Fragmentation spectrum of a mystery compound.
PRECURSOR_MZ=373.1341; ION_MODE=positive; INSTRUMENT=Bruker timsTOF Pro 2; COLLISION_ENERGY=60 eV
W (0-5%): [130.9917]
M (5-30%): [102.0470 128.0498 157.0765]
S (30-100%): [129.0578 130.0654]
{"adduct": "[M+H]+", "formula": "C18H20N4O3S", "smiles": "CN(c1ccc2ccccc2n1)S(=O)(=O)c1cnn(C2CCOCC2)c1"}
